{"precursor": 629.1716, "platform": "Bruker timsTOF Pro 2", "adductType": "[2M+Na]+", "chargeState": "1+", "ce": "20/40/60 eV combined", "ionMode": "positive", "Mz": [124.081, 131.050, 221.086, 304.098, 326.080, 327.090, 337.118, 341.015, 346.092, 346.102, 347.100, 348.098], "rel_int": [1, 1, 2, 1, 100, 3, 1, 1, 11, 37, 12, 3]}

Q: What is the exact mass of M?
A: 303.0907
Q: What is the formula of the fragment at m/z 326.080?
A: C16H14FNNaO4+
Q: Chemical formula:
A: C16H14FNO4
Q: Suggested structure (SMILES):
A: O=C(O)c1coc(C(=O)NCC2(c3ccccc3F)CC2)c1
